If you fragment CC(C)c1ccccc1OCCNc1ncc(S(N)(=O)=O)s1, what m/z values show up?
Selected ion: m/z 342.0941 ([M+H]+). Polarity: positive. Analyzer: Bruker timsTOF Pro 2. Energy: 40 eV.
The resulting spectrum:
strong (>30%): 206.006
medium (5-30%): 98.007 [C4H4NS+] 125.018 [C5H5N2S+] 126.025 [C5H6N2S+] 178.995
weak (<5%): 127.033 [C5H7N2S+] 178.982
CCS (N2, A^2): 182.3
